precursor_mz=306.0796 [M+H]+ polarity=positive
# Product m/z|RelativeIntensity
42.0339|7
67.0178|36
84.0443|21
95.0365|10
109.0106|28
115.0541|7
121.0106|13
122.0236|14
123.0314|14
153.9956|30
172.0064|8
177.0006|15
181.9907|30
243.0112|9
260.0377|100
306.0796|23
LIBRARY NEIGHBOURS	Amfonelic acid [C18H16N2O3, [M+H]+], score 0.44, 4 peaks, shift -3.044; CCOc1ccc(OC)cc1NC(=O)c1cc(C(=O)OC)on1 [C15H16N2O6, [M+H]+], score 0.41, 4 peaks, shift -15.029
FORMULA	C15H15NO4S
GROUPS	ester, benzene ring, pyridine
SMILES	CCOC(=O)c1c(C)[nH]c(=O)c(Sc2ccccc2)c1O
INSTRUMENT	Orbitrap ID-X, MSn scans merged into one pseudo-MS2
COLLISION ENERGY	stepped or merged NCE 20/30/40/60
